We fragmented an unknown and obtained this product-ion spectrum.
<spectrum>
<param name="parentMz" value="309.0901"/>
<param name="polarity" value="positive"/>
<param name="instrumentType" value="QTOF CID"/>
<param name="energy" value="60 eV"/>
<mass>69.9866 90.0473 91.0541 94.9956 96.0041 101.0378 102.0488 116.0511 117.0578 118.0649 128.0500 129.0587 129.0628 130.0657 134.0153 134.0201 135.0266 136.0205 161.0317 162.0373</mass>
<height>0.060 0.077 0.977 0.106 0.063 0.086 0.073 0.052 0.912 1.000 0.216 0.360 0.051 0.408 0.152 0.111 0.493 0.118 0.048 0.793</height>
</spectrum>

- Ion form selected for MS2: [M+H]+
- Formula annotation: C14H16N2O4S
- Does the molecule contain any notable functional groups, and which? ester, amide, alcohol, methoxy, thiophene
- Annotated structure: C(CO)(NC(=O)c1cc(C)sc1-n1cccc1)C(=O)OC
